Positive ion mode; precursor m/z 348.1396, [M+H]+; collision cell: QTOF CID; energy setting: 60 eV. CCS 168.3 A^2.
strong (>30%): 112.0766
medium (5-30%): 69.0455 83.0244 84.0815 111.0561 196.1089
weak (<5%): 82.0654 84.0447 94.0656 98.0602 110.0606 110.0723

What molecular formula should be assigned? C12H16F3N7O2
SMILES: CC1CN(Cc2nnnn2CC(F)(F)F)CC(c2nc(C)no2)O1
